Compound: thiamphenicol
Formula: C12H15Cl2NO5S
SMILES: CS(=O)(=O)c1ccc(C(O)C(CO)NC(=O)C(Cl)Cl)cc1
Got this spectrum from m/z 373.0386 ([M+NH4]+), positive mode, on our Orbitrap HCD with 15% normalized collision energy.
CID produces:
strong (>30%): 307.991 [C11H12Cl2NO3S+] 338.002 [C12H14Cl2NO4S+]
medium (5-30%): 241.005 356.012 [C12H16Cl2NO5S+]
weak (<5%): 308.032
